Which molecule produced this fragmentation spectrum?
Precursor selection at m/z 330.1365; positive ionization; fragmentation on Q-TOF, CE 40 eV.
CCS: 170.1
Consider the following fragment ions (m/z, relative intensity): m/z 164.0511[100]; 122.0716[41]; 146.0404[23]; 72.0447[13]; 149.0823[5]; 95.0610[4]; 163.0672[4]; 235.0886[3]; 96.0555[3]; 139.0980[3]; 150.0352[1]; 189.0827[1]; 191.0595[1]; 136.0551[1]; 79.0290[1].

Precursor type [M+H]+; M(neutral) = 330.1365 - 1.0073 = 329.1292 Da.
A 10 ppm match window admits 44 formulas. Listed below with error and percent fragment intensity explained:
C16H16FN5O2 +1.3 ppm, 100%
C13H17F2N5O3 -2.2 ppm, 99%
C11H17ClFN9 +3.9 ppm, 99%
C13H20FN5O2S -9.0 ppm, 100%
Fragment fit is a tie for C16H16FN5O2 and C13H20FN5O2S. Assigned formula C16H16FN5O2 (+1.3 ppm, RDBE 11).
Subformula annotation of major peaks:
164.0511 C9H7FNO+, loss of C7H10N4O
149.0823 C7H9N4+, loss of C9H8FNO2
146.0404 C9H5FN+, loss of C7H12N4O2
122.0716 C6H8N3+, loss of C10H9FN2O2
72.0447 C3H6NO+, loss of C13H11FN4O
Cleaved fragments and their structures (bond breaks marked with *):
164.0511 *C1CC(=O)Nc2cc(F)ccc21
122.0716 *CCNc1cnccn1
72.0447 *CCNC(*)=O
Compound: O=C1CC(C(=O)NCCNc2cnccn2)c2ccc(F)cc2N1; Formula: C16H16FN5O2
